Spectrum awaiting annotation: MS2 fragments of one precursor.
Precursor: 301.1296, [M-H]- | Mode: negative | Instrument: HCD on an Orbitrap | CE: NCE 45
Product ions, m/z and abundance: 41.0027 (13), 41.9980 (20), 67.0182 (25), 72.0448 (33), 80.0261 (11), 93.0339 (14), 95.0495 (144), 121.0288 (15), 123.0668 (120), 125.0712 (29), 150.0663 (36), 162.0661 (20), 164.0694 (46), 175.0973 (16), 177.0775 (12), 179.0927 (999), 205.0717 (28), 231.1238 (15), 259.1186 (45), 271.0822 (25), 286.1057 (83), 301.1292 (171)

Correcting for [M-H]-, the parent compound comes out at 301.1296 + 1.0073 = 302.1369 Da.
18 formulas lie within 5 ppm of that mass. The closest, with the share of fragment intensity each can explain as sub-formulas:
C9H19N8O2P +0.1 ppm, 93%
C10H19ClN8O -0.5 ppm, 90%
C15H18N4O3 -3.4 ppm, 99%
Result: C15H18N4O3 explains the most MS/MS signal at -3.4 ppm, RDBE 9.
Annotated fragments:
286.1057 C14H14N4O3-, loss of a methyl radical (CH3)
259.1186 C13H15N4O2-, loss of C2H2O
179.0927 C8H11N4O-, loss of C7H6O2
164.0694 C7H8N4O-, loss of C8H9O2
150.0663 C7H8N3O-, loss of C8H9NO2
123.0668 C5H7N4-, loss of C10H10O3
95.0495 C6H7O-, loss of C9H10N4O2
72.0448 C3H6NO-, loss of C12H11N3O2
In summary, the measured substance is Cc1cc(C(=O)Nc2nn(C)c3c2CC(C)C(=O)N3)c(C)o1, of composition C15H18N4O3.
